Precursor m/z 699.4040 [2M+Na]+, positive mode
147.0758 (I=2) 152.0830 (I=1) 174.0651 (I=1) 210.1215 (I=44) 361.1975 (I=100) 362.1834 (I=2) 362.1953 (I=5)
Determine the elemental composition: C15H26N6O3. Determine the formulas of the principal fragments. 210.1215 C8H17N3NaO2+. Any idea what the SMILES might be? CCc1cc(NC(=O)N2CCOC(CN(C)CC(N)=O)C2)n(C)n1. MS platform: Bruker timsTOF Pro 2. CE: stepped 20/40/60 eV. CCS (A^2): 249.6.
